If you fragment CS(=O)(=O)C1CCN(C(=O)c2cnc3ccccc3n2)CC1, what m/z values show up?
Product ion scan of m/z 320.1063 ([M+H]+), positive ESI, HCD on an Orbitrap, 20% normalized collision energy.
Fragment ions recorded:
MINOR [≤ 5 %]: 131.0603
MODERATE [5–30 %]: 147.0552 / 175.0502 / 240.1132
MAJOR [> 30 %]: 320.1062
